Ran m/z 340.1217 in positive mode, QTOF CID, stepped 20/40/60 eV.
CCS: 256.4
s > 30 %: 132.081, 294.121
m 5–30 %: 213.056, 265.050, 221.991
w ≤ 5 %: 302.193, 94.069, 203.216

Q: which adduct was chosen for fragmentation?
[M+H]+
MolecularFormula:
C16H21NO5S
Which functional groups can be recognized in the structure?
carboxylic acid; amide; benzene ring
Resolved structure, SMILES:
CC(C)CS(=O)(=O)CC(=O)N1CCc2ccccc2C1C(=O)O
Common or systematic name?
2-[2-(2-methylpropanesulfonyl)acetyl]-1,2,3,4-tetrahydroisoquinoline-1-carboxylic acid
